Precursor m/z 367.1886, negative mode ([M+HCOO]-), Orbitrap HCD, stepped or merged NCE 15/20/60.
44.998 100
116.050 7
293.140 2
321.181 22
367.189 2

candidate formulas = C18H22N6 (-0.6 ppm), C17H32ClFS (+2.1 ppm), C17H26N2O4 (+3.5 ppm), C15H28F2N2OS (+4.2 ppm), C17H26F4O (-4.9 ppm); 13 CHNOPSFCl formulas within 5 ppm
formula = C17H26N2O4
neutral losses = CH2O2 (formic acid from the adduct) to 321.181
groups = alcohol; methoxy; tertiary amine; benzene ring; indole
smiles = c1cn(CC(O)CN(CCO)CC(O)COC)c2ccccc12
name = 1-[(2-HYDROXY-3-METHOXYPROPYL)(2-HYDROXYETHYL)AMINO]-3-(1H-INDOL-1-YL)PROPAN-2-OL
